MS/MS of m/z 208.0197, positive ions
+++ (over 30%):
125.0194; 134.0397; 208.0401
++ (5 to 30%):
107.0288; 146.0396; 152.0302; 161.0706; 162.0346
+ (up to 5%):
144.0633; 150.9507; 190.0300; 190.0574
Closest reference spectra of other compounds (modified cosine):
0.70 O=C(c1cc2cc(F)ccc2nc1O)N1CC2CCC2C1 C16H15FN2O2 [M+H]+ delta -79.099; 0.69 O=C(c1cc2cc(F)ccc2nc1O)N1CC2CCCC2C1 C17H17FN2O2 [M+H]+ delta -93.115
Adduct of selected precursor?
[M+H-H2O]+
Predicted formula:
C10H5F2NO3
What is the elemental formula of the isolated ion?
C10H4F2NO2+
Report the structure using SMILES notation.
O=C(O)c1c[nH]c2cc(F)c(F)cc2c1=O
Which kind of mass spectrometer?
Orbitrap ID-X
CE:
merged NCE 20/60
